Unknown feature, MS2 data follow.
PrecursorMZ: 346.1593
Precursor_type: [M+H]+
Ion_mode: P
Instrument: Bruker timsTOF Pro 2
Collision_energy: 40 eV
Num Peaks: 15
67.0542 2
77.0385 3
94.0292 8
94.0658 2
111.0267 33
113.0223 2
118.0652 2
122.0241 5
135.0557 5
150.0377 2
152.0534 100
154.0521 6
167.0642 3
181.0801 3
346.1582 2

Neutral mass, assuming [M+H]+: 346.1593 - 1.0073 = 345.1520 Da.
Accurate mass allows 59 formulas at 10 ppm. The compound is C18H23N3O2S (+2.7 ppm, 9 rings plus double bonds).
Explaining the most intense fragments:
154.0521 C10H6N2+, loss of C8H18NO2S
152.0534 C8H10NS+, loss of C10H14N2O2
135.0557 C7H7N2O+, loss of C11H17NOS
122.0241 C6H4NO2+, loss of C12H20N2S
111.0267 C6H7S+, loss of C12H17N3O2
94.0292 C5H4NO+, loss of C13H20N2OS
Parts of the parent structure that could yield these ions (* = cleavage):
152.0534 *C1CCCc2nc(C)sc21
135.0557 *c1cccc(C(=O)N(*)C)n1
122.0241 *Oc1cccc(C(*)=O)n1
94.0292 *Oc1cccc(*)n1
Record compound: N-methyl-N-(2-methyl-4,5,6,7-tetrahydro-1,3-benzothiazol-7-yl)-6-(propan-2-yloxy)pyridine-2-carboxamide [C18H23N3O2S] Cc1nc2c(s1)C(N(C)C(=O)c1cccc(OC(C)C)n1)CCC2
